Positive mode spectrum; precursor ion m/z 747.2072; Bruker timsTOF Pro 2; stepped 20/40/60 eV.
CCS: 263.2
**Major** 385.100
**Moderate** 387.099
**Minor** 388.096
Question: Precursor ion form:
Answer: [2M+Na]+
Question: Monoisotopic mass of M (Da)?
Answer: 362.1100
Question: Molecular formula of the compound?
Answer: C18H19FN2O3S
